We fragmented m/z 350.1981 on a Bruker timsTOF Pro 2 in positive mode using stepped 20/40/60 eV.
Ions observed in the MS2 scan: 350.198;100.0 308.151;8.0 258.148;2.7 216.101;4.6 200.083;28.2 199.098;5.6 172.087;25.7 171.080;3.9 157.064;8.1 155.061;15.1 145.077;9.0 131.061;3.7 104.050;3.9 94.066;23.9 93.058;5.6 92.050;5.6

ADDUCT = [M+H]+
FORMULA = C20H23N5O
SMILES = c1cncc(CN(C(=O)c2cccc(Nc3cnn(C)c3)c2)C(C)C)c1
NAME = 3-[(1-methyl-1H-pyrazol-4-yl)amino]-N-(propan-2-yl)-N-[(pyridin-3-yl)methyl]benzamide
